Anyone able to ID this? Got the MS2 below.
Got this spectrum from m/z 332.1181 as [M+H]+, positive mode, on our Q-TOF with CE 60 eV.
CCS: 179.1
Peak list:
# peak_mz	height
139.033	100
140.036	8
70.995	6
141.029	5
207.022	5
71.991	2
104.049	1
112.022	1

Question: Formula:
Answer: C15H17N5O2S
Question: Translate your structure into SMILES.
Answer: CCCc1cc(NC(=O)c2cnc3sc(C)c(C)n3c2=O)n[nH]1
